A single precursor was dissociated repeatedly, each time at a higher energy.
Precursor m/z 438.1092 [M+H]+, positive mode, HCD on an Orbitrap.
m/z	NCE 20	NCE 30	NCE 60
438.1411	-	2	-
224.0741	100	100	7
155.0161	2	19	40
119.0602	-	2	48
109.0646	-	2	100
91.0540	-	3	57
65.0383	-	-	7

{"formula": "C20H18F3N3O3S", "smiles": "c1(C(F)(F)F)cccc(-c2noc(C3CCCN3S(=O)(=O)c3cccc(C)c3)n2)c1", "name": "5-[1-(3-METHYLBENZENESULFONYL)PYRROLIDIN-2-YL]-3-[3-(TRIFLUOROMETHYL)PHENYL]-1,2,4-OXADIAZOLE"}
